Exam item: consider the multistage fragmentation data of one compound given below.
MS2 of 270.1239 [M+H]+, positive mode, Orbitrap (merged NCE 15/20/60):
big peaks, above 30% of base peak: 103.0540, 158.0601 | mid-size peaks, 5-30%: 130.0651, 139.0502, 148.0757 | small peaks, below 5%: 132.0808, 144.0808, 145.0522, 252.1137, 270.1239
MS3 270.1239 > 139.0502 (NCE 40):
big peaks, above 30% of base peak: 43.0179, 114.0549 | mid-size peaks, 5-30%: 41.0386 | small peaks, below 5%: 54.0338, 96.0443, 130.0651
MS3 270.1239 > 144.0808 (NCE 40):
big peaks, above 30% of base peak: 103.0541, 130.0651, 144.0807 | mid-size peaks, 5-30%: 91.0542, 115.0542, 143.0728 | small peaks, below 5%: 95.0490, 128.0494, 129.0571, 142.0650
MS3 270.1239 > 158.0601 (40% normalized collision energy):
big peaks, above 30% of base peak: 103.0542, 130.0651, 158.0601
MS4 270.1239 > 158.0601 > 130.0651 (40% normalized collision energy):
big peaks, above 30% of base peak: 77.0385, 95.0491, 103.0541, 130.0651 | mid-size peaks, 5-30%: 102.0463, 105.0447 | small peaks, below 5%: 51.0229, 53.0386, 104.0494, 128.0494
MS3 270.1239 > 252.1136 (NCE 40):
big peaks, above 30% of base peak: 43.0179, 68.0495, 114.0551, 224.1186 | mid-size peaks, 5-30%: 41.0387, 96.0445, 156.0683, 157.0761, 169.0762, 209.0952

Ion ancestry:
C15H16N3O2+ -(C9H9N)-> C6H7N2O2+
C15H16N3O2+ -(C5H8N2O)-> C10H8NO+ -(CO)-> C9H8N+
C15H16N3O2+ -(H2O)-> C15H14N3O+
Top-ranked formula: C15H15N3O2
Structure, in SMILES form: Cc1ccc2[nH]c(C(=O)NCc3cc(C)on3)cc2c1
